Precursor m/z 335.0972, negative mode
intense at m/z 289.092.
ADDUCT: [M+HCOO]-
NEUTRAL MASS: 290.0991
CANDIDATE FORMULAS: C11H13F3N4O2 (-0.2 ppm), C7H19ClN4O6 (-1.1 ppm), C13H17ClF2N2O (-2.6 ppm), C14H12F2N4O (+3.7 ppm), C14H15FN4S (-4.0 ppm); 20 CHNOPSFCl formulas within 5 ppm
FORMULA: C11H13F3N4O2
PRECURSOR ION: C12H14F3N4O4-
FRAGMENTS: 289.092 C11H12F3N4O2-
SMILES: O=C1CCCC(C(=O)Nc2cnn(CC(F)(F)F)c2)N1
INSTRUMENT: Orbitrap ID-X
COLLISION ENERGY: 20% (normalized)
